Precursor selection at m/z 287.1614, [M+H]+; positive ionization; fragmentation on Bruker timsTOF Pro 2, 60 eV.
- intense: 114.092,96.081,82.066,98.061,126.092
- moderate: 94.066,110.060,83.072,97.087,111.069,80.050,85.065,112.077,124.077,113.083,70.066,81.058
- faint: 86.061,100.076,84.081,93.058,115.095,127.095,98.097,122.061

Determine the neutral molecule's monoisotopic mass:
286.1529
Elemental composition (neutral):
C13H22N2O5
What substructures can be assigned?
carboxylic acid; amide; methoxy; tertiary amine; morpholine; pyrrolidine
Any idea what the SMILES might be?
COCC1(C(=O)O)CCCN1CC(=O)N1CCOCC1
